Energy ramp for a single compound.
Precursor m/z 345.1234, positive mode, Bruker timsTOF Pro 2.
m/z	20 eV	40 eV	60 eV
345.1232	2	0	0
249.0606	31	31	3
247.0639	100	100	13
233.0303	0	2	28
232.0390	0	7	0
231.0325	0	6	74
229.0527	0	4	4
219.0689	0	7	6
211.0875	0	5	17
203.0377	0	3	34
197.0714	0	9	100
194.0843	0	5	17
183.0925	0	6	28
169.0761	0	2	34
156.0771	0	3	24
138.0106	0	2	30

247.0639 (C13H12ClN2O+) rules the low-energy spectrum, and 197.0714 (C12H9N2O+) rules the high-energy one.
adduct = [M+H]+
fragments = 247.0639 C13H12ClN2O+, 231.0325 C12H8ClN2O+, 211.0875 C13H11N2O+, 203.0377 C11H8ClN2+, 197.0714 C12H9N2O+, 194.0843 C13H10N2+, 183.0925 C12H11N2+, 169.0761 C11H9N2+
formula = C16H17ClN6O
smiles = CC(C)c1c(C(=O)NCc2nnc[nH]2)cnn1-c1ccccc1Cl
